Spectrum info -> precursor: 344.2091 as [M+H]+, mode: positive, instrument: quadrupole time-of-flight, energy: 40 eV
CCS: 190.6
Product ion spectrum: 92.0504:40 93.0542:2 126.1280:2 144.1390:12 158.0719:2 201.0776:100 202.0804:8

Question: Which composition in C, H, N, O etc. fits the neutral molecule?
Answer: C18H25N5O2
Question: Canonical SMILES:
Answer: CC(CO)C1CCN(C(=O)Nc2cnn(Cc3ccccn3)c2)CC1
